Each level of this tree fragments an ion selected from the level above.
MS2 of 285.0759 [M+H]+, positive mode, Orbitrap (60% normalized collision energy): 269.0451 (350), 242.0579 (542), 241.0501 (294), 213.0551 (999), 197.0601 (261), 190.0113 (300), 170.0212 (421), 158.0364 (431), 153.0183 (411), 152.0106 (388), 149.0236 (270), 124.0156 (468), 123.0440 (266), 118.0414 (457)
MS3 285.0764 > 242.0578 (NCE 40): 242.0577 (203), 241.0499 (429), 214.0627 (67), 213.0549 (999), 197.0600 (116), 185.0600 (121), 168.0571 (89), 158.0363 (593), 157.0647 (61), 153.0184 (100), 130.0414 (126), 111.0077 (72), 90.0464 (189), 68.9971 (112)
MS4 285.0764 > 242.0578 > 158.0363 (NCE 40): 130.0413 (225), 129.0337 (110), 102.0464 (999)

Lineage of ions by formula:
C16H13O5+ -(C2H3O)-> C14H10O4+
1. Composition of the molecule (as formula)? C16H12O5
2. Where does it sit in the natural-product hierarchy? Shikimates and Phenylpropanoids; Isoflavonoids; Isoflavones
3. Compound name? biochanin A
4. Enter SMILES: COc1ccc(-c2coc3cc(O)cc(O)c3c2=O)cc1
5. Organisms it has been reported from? Trifolium pratense, Trifolium repens, Cicer arietinum and 72 more
